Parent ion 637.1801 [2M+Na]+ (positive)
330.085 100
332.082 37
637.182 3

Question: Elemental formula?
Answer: C12H14ClN7O
Question: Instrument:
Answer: Bruker timsTOF Pro 2
Question: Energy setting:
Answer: 20/40/60 eV combined
Question: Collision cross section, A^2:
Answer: 260.7
